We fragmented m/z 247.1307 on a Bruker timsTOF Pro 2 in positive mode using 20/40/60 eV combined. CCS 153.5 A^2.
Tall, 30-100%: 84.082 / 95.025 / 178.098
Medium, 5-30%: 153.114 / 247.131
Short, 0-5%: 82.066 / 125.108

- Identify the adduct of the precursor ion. [M+H]+
- Elemental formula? C11H14N6O
- Suggested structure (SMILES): O=C(c1cn[nH]c1)N1CCCC(n2ccnn2)C1
